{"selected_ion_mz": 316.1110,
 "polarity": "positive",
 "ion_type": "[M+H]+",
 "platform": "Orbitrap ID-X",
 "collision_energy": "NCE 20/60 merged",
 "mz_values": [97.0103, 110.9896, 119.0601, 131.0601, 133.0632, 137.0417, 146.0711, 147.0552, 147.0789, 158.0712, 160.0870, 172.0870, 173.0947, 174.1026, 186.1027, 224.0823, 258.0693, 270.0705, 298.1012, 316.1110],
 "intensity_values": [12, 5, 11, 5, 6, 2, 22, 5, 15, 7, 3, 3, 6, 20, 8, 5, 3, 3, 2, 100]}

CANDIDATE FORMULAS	C16H17N3O2S (-1.3 ppm), C16H14F5N (-2.9 ppm), C11H20F3N3S2 (-4.3 ppm), C10H23Cl2N5S (-4.4 ppm); 25 CHNOPSFCl formulas within 5 ppm
FORMULA	C16H17N3O2S
FRAGMENTS	174.1026 C10H12N3+; 147.0789 C8H9N3+; 146.0711 C8H8N3+
GROUPS	ketone; alcohol; benzene ring; thiophene; imidazole
NAME	2-{2-[(3-hydroxypropyl)amino]-1H-benzimidazol-1-yl}-1-(2-thienyl)ethanone
SMILES	C(C(=O)c1cccs1)n1c(NCCCO)nc2ccccc21
